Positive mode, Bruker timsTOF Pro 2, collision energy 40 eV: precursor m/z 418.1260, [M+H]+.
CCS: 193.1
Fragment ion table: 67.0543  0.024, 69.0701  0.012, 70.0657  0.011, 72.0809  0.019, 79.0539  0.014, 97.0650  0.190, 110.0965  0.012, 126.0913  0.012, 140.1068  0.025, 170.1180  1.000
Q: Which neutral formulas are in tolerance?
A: C17H19ClF3N5O2 (+1.9 ppm), C16H23ClF3NO6 (+5.1 ppm), C15H21FN5O6P (-6.3 ppm), C18H22F2NO6P (+8.3 ppm); 188 CHNOPSFCl formulas within 10 ppm
Q: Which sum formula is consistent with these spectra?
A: C17H19ClF3N5O2
Q: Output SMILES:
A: C1COC2(CCOCC2)CN1Cc1nnnn1-c1ccc(Cl)cc1C(F)(F)F
